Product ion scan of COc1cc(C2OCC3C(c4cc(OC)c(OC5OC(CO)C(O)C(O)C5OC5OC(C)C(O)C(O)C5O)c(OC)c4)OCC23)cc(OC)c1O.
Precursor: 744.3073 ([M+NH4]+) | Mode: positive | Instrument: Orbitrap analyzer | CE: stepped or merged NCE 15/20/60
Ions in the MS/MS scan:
71.0489 13 C4H7O+
85.0283 18 C4H5O2+
107.0489 4 C7H7O+
117.0698 8
129.0546 13 C6H9O3+
145.0648 18 C10H9O+
147.0653 7 C6H11O4+
164.0920 7
167.0704 13 C9H11O3+
173.0600 17 C11H9O2+
190.0625 13 C11H10O3+
205.0864 52 C12H13O3+
217.0863 9 C13H13O3+
235.0970 25 C13H15O4+
247.0970 5 C14H15O4+
265.1074 100 C14H17O5+
326.1454 14
383.1498 7 C22H23O6+
401.1604 23 C22H25O7+
